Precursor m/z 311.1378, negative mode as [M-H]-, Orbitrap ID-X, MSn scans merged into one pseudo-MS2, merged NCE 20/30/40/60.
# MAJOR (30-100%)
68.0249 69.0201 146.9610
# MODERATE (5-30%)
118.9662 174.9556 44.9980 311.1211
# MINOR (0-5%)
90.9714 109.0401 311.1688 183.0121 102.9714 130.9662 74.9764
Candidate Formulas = C11H25N2O6P (+0.2 ppm), C14H16N8O (+1.2 ppm), C12H26FN2O2PS (+4.5 ppm); 18 CHNOPSFCl formulas within 5 ppm
Formula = C14H16N8O
Precursor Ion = C14H15N8O-
Groups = amide; benzene ring
Smiles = O=C(CCCn1cnnn1)Nc1ccc(Cn2cncn2)cc1
